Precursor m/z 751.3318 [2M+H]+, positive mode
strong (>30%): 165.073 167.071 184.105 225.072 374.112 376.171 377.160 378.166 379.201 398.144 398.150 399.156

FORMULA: C19H25N3O3S
PRECURSOR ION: C38H51N6O6S2+
INSTRUMENT: Bruker timsTOF Pro 2
COLLISION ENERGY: 20/40/60 eV combined
CCS: 250.5
